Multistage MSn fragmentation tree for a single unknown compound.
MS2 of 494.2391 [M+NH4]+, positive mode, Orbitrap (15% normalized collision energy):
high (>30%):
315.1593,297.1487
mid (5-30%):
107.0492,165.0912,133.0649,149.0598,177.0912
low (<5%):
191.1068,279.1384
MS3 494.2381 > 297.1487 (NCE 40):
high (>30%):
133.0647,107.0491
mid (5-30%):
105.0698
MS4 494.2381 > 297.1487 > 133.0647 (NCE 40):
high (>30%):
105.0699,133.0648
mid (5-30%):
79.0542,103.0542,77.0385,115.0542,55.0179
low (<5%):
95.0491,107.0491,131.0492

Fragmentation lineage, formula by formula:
C25H36NO9+ -(C6H15NO6)-> C19H21O3+ -(C10H12O2)-> C9H9O+
Formula: C25H32O9. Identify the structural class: Diarylheptanoids / Linear diarylheptanoids. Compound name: 1,7-bis(4-hydroxyphenyl)-5-[(2R,3R,4S,5S,6R)-3,4,5-trihydroxy-6-(hydroxymethyl)oxan-2-yl]oxyheptan-3-one. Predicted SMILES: O=C(CCc1ccc(O)cc1)CC(CCc1ccc(O)cc1)OC1OC(CO)C(O)C(O)C1O. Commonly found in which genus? Betula.
